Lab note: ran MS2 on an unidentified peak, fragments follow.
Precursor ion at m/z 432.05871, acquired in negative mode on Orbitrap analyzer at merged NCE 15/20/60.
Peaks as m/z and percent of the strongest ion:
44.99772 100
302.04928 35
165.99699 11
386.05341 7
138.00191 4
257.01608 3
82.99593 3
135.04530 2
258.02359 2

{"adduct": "[M+HCOO]-", "formula": "C19H17NO4S2", "smiles": "O=C(NCC(O)(c1ccsc1)c1cccs1)c1cccc2c1OCCO2"}
